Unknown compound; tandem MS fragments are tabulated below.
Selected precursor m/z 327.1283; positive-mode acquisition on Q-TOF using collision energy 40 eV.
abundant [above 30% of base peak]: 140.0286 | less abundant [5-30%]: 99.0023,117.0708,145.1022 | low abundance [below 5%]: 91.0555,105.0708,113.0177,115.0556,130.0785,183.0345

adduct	[M+H]+
formula	C17H18N4OS
smiles	Cc1ccccc1C1(NC(=O)Nc2snc(C)c2C#N)CCC1
